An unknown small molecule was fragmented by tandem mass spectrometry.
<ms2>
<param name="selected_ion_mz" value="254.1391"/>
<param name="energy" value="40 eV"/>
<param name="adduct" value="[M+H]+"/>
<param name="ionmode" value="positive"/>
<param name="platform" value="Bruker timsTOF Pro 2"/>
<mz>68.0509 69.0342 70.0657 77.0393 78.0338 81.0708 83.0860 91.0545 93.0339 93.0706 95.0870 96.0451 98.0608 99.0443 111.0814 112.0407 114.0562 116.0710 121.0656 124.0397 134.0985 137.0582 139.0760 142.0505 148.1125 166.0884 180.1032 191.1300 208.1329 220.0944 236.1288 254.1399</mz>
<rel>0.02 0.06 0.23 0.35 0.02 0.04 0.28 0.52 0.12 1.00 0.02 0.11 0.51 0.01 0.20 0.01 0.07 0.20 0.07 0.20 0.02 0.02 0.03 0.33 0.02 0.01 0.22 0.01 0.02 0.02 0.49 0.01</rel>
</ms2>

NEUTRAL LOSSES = H2O (water) to 236.1288
DIAGNOSTIC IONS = 70.0657 = pyrrolinium (proline/pyrrolidine immonium)
FORMULA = C13H19NO4
RDBE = 5
SMILES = O=C(O)C1CCN(C(=O)C23CCCC2OCC3)C1
